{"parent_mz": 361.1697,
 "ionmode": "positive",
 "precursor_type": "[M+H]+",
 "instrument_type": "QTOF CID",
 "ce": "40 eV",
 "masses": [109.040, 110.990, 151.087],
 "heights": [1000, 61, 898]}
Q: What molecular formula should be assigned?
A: C18H24N4O2S
Q: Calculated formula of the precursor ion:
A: C18H25N4O2S+
Q: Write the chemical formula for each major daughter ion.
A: 151.087 C8H11N2O+; 110.990 C5H3OS+; 109.040 C5H5N2O+
Q: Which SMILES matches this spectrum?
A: Cc1cc(C(=O)N2CCC(NC(=O)c3ccsc3)CC2)nn1C(C)C
